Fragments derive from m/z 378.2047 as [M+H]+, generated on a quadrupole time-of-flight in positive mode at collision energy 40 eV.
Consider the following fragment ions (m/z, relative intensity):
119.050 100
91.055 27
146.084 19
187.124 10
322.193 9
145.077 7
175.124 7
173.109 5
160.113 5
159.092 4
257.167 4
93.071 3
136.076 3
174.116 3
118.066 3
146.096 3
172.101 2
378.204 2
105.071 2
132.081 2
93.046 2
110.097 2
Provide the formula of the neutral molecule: C20H23N7O. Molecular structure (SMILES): Cc1cccc(C(=O)NCC23CCCC2CN(c2ccc4nnnn4n2)C3)c1.
